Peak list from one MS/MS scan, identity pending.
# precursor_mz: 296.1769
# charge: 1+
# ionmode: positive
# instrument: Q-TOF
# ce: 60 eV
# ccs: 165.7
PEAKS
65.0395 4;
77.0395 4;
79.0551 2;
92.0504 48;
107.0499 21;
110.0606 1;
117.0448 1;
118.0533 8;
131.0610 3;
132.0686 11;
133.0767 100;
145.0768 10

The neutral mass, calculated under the [M+H]+ assumption, is 296.1769 - 1.0073 = 295.1696 Da.
Only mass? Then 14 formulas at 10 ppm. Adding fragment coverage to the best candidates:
C15H22FN3O2 +0.1 ppm, 72%
C16H26NO2P -1.7 ppm, 15%
C18H21N3O +3.9 ppm, 72%
C15H25N3OS -7.5 ppm, 72%
C11H18FN9 +9.2 ppm, 62%
Tied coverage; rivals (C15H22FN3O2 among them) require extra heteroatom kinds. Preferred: C18H21N3O, +3.9 ppm, RDBE 10.
Formulas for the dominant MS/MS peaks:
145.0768 C9H9N2+, loss of C9H13NO
133.0767 C8H9N2+, loss of C10H13NO
132.0686 C8H8N2+, loss of C10H14NO
118.0533 C7H6N2+, loss of C11H16NO
107.0499 C7H7O+, loss of C11H15N3
77.0395 C6H5+, loss of C12H17N3O; phenyl
65.0395 C5H5+, loss of C13H17N3O
Annotation: Cc1ccc2ncc(CNC(C)Cc3cccc(O)c3)n2c1, C18H21N3O
